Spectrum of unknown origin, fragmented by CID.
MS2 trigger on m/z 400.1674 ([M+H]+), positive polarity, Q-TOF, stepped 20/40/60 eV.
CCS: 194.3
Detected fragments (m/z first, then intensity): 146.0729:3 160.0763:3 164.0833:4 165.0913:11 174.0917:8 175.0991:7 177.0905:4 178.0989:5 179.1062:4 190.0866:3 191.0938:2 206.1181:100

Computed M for [M+H]+: 400.1674 - 1.0073 = 399.1601
Formula: C21H22FN3O4, +1.7 ppm, RDBE 12 (one of 113 candidates at 10 ppm).
Can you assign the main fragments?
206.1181 C12H16NO2+, loss of C9H7FN2O2
190.0866 C11H12NO2+, loss of C10H11FN2O2
179.1062 C11H15O2+, loss of C10H8FN3O2
177.0905 C11H13O2+, loss of C10H10FN3O2
175.0991 C11H13NO+, loss of C10H10FN2O3
174.0917 C11H12NO+, loss of C10H11FN2O3
165.0913 C10H13O2+, loss of C11H10FN3O2
Putative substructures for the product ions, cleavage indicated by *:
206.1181 *CN1CCc2cc(OC)c(OC)cc2C1
190.0866 *N1CCc2cc(OC)c(OC)cc2C1
179.1062 *CCc1cc(OC)c(OC)cc1C*
177.0905 *CCc1cc(OC)c(OC)cc1C*
The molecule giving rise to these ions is COc1cc2c(cc1OC)CN(Cc1nc(COc3ccc(F)cc3)no1)CC2 (C21H22FN3O4).
